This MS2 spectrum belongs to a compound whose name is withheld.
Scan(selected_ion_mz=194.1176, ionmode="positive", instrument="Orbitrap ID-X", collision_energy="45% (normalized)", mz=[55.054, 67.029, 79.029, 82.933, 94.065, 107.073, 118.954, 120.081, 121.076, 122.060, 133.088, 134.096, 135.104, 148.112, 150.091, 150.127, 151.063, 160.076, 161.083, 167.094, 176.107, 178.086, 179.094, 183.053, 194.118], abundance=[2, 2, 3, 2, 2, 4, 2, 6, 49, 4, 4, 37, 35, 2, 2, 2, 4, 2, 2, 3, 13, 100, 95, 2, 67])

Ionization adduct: [M+H]+. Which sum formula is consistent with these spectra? C11H15NO2. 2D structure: CCc1nc(C(C)C)ccc1C(=O)O.
